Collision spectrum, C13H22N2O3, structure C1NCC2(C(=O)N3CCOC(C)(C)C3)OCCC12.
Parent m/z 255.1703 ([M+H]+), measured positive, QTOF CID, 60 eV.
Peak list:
Peak m/z	Height	ion
68.0492	0.28	C4H6N+
70.0275	0.02	C3H4NO+
77.0386	0.02	C6H5+
82.0649	0.06	C5H8N+
83.0491	1.00	C5H7O+
84.0445	0.25	C4H6NO+
94.0652	0.07	C6H8N+
112.0758	0.10	C6H10NO+
Collision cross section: 159.6
